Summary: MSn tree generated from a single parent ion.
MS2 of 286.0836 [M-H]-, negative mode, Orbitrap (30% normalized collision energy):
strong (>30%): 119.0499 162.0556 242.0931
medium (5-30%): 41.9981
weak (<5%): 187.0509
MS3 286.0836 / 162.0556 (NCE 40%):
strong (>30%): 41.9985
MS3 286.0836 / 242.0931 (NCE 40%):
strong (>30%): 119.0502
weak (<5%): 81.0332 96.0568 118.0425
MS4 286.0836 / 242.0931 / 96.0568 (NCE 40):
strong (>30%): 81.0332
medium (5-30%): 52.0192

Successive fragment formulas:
C14H12N3O4-, minus C5H4N2O2 gives C9H8NO2-
C14H12N3O4-, minus CO2 gives C13H12N3O2-, minus C9H6O2 gives C4H6N3-
formula: C14H13N3O4
smiles: O=C(O)Cn1ccc(NC(=O)c2ccc3c(c2)CCO3)n1
